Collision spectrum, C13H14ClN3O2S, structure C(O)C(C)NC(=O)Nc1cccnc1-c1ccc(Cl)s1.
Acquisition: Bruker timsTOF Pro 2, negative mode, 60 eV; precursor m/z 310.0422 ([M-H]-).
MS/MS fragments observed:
ABUNDANT, 30-100% at m/z 141.046 / 172.010.
LESS ABUNDANT, 5-30% at m/z 81.976.
LOW ABUNDANCE, 0-5% at m/z 94.983.
